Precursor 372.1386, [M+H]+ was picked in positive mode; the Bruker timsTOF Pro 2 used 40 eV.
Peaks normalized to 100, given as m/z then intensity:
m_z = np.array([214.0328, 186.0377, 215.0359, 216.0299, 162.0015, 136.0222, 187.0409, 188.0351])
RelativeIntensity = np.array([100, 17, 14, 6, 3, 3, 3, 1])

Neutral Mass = 371.1304
Formula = C19H21N3O3S
Rdbe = 11
Smiles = O=C(CCNCc1ccc(-c2nc3ccccc3s2)o1)N1CCOCC1
Name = 3-({[5-(1,3-benzothiazol-2-yl)furan-2-yl]methyl}amino)-1-(morpholin-4-yl)propan-1-one
